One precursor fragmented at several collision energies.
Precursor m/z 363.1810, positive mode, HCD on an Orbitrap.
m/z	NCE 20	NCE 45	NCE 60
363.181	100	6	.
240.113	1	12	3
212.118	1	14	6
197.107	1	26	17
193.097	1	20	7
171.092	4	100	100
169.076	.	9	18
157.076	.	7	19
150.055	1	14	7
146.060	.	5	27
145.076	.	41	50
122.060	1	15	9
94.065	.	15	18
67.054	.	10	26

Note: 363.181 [C21H23N4O2+] is the top peak at low CE, replaced by 171.092 [C11H11N2+] once the energy is high.
Adduct: [M+H]+
Fragments: 240.113 C14H14N3O+, 212.118 C13H14N3+, 197.107 C13H13N2+, 193.097 C10H13N2O2+, 171.092 C11H11N2+, 169.076 C11H9N2+, 157.076 C10H9N2+, 150.055 C8H8NO2+
Formula: C21H22N4O2
Smiles: C1CN(c2ccc3ccccc3n2)CCN1C(=O)c1onc2c1CCCC2
